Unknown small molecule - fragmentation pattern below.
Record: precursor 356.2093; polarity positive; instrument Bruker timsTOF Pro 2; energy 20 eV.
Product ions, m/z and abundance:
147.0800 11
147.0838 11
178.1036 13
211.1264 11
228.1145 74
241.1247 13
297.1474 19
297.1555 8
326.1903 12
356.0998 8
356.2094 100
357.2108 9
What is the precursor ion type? [M+H]+
So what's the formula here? C19H25N5O2
Notes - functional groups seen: amide, tertiary amine, benzene ring, piperidine, pyrazole
Assigned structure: CCn1ccc(C(=O)Nc2ccccc2CN2CCCC(C(N)=O)C2)n1
